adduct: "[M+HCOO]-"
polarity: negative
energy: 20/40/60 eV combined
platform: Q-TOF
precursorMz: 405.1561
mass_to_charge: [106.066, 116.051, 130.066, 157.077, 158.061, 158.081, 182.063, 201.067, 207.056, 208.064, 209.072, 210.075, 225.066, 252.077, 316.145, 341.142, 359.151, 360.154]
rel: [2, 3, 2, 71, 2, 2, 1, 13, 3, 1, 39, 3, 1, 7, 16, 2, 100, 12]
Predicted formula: C21H20N4O2
Structure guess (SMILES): Cc1ccccc1-n1cc(C(=O)N2Cc3ccccc3CC2C(N)=O)cn1
What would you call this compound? (3S)-2-[1-(2-methylphenyl)-1H-pyrazole-4-carbonyl]-1,2,3,4-tetrahydroisoquinoline-3-carboxamide
